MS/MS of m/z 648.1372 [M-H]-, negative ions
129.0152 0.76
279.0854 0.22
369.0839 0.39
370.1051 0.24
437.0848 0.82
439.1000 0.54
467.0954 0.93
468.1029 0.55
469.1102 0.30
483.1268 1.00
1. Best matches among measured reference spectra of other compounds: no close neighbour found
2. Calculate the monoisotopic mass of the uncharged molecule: 649.1443
3. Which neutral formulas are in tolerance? C31H25F2N5O7S (+0.3 ppm), C37H26F2NO6P (-3.2 ppm), C40H19F4N3O2 (+4.8 ppm); 534 CHNOPSFCl formulas within 5 ppm
4. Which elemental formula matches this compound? C31H25F2N5O7S
5. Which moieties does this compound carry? carboxylic acid, methoxy, aniline nitrogen, sulfonamide, benzene ring, pyridine, pyrimidine
6. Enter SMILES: COc1ncc(-c2ccc3c(Nc4cc(Oc5cc(F)cc(F)c5)cc(C(=O)O)c4)c(S(=O)(=O)NC4CC4)cnc3c2)c(OC)n1
7. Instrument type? Orbitrap ID-X
8. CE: NCE 60%
